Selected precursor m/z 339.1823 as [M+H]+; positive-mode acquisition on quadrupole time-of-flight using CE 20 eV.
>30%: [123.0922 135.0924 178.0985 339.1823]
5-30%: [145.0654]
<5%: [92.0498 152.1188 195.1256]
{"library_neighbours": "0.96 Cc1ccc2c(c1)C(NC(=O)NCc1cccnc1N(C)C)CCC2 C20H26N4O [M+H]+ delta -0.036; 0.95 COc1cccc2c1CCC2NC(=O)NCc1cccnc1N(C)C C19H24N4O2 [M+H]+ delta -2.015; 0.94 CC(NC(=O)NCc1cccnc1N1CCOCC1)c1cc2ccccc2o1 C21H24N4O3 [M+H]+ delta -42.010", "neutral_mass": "338.1743", "formula": "C19H22N4O2", "precursor_ion": "C19H23N4O2+", "smiles": "CC(NC(=O)NCc1cccnc1N(C)C)c1cc2ccccc2o1"}
